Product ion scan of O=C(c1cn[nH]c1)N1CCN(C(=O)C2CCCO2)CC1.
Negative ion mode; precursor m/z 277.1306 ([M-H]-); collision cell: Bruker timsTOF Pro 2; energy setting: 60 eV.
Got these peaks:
abundant, > 30 %: 94.0180 114.0543 122.0355 136.0511 150.0667 177.0772. less abundant, 5–30 %: 67.0301 84.0457.
